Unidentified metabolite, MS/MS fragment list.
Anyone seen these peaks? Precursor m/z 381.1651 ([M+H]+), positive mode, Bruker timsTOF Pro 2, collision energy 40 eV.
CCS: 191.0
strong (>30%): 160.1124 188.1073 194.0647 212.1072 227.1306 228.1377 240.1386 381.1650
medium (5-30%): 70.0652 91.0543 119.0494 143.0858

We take [M+H]+, so the intact neutral weighs 381.1651 - 1.0073 = 380.1578 Da.
Accurate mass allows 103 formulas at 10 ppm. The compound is C19H25FN2O3S (+2.2 ppm, 8 rings plus double bonds).
With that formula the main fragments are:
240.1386 C16H18NO+, loss of C3H8FNO2S
227.1306 C15H17NO+, loss of C4H9FNO2S
212.1072 C14H14NO+, loss of C5H12FNO2S
188.1073 C12H14NO+, loss of C7H12FNO2S
160.1124 C11H14N+, loss of C8H12FNO3S
Observed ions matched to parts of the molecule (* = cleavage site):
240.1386 *CCCC(*)c1nc(-c2ccccc2)c(C(C)C)o1
227.1306 *CCC(*)c1nc(-c2ccccc2)c(C(C)C)o1
212.1072 *CC(*)c1nc(-c2ccccc2)c(C(C)C)o1
188.1073 *c1nc(-c2ccccc2)c(C(C)C)o1
The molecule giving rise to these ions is CC(C)c1oc(C2CCCN2S(=O)(=O)CCCF)nc1-c1ccccc1 (C19H25FN2O3S).
